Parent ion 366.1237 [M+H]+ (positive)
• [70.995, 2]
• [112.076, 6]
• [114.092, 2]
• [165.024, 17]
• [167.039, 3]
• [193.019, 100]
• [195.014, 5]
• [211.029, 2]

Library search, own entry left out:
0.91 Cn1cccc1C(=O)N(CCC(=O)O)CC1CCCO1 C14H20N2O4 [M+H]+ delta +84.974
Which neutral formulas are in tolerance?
C15H19N5O4S (+1.8 ppm), C17H21Cl2N5 (-2.7 ppm), C12H20F5N3O2S (-8.8 ppm), C11H21ClN7O3P (+8.8 ppm); 101 CHNOPSFCl formulas within 10 ppm
Which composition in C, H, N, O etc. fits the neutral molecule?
C15H19N5O4S
Elucidated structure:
O=C(c1sc(-c2nnc[nH]2)nc1C)N(CCC(=O)O)CC1CCCO1
Instrument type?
Bruker timsTOF Pro 2
Collision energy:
40 eV
Collision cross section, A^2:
185.3
